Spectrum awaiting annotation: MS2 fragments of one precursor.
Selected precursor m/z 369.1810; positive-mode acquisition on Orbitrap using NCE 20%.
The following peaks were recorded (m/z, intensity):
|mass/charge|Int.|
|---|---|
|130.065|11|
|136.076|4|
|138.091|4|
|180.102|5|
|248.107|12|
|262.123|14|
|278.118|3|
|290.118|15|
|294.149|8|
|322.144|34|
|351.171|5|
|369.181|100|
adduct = [M+H]+
precursor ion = C21H25N2O4+
formula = C21H24N2O4
class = Alkaloids and derivatives / Vobasan alkaloids
groups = ester, ketone, methoxy, benzene ring, indole
smiles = CC=C1C[N+](C)([O-])C2Cc3c([nH]c4ccccc34)C(=O)CC1C2C(=O)OC
